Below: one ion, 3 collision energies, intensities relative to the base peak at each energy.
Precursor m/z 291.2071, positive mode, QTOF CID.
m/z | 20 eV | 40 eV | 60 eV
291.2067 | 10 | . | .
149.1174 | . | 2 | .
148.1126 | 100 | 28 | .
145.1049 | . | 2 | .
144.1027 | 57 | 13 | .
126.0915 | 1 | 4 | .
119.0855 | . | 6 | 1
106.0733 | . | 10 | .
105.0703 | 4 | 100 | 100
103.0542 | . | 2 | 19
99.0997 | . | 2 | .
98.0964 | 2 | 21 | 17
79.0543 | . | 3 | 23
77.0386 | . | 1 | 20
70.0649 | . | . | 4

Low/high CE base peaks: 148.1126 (C10H14N+) / 105.0703 (C8H9+).
- Precursor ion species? [M+H]+
- Propose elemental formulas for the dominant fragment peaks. 148.1126 C10H14N+, 144.1027 C7H14NO2+, 105.0703 C8H9+, 103.0542 C8H7+, 98.0964 C6H12N+, 79.0543 C6H7+, 77.0386 C6H5+
- Top-ranked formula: C17H26N2O2
- Structure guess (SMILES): CC1(C(=O)N(CCO)CCc2ccccc2)CCCNC1
- What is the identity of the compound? N-(2-hydroxyethyl)-3-methyl-N-(2-phenylethyl)piperidine-3-carboxamide
